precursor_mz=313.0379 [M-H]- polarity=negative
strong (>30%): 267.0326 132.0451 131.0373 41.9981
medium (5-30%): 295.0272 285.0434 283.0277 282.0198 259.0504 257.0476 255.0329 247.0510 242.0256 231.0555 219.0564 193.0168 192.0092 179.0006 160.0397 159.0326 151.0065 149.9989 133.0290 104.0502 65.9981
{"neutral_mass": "314.0458", "candidate_formulas": "C13H15Cl2F3O (-0.1 ppm), C11H16F2O4S2 (-2.0 ppm), C16H11ClN2O3 (-2.0 ppm); 41 CHNOPSFCl formulas within 5 ppm", "formula": "C16H11ClN2O3", "fragments": "283.0277 C15H8ClN2O2-; 282.0198 C15H7ClN2O2-; 267.0326 C15H8ClN2O-; 151.0065 C7H4ClN2-; 41.9981 CNO-", "smiles": "O=c1[nH]c(Cc2cccc3c2OCO3)nc2cc(Cl)ccc12", "instrument": "Orbitrap ID-X", "collision_energy": "NCE 60%"}
